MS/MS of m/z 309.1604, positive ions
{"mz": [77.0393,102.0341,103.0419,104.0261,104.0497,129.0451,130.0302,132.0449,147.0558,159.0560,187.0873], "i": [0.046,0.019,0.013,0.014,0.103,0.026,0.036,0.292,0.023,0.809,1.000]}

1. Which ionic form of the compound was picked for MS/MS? [M+H]+
2. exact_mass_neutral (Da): 308.1525
3. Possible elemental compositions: C13H26Cl2N4 (-1.1 ppm), C19H20N2O2 (+2.1 ppm), C18H25ClO2 (-3.8 ppm), C16H24ClF3 (+4.1 ppm), C14H26FO4P (-7.0 ppm); 26 CHNOPSFCl formulas within 10 ppm
4. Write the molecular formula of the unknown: C19H20N2O2
5. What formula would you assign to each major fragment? 187.0873 C11H11N2O+, 159.0560 C9H7N2O+, 77.0393 C6H5+
6. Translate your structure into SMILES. Cc1ccc(OCCCn2ncc3ccccc3c2=O)cc1C
7. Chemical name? 2-[3-(3,4-dimethylphenoxy)propyl]-1,2-dihydrophthalazin-1-one
8. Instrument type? Bruker timsTOF Pro 2
9. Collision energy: 20/40/60 eV combined
10. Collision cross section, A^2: 173.2
